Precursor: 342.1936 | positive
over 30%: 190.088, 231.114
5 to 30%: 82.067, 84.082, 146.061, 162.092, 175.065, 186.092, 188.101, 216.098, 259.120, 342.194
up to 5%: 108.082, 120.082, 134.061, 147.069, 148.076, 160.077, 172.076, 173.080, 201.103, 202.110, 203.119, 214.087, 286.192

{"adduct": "[M+H]+", "candidate_formulas": "C18H23N5O2 (+3.4 ppm), C14H28FNO7 (+3.9 ppm), C13H29FN3O4P (-4.8 ppm), C15H27ClF3N3 (+5.2 ppm), C23H23N3 (-8.4 ppm); 31 CHNOPSFCl formulas within 10 ppm", "formula": "C18H23N5O2", "smiles": "Cc1ccc2c(c1)OCCN2C(=O)c1nnn(C2CCNCC2)c1C", "instrument": "Bruker timsTOF Pro 2", "collision_energy": "stepped 20/40/60 eV", "ccs": "190.3"}
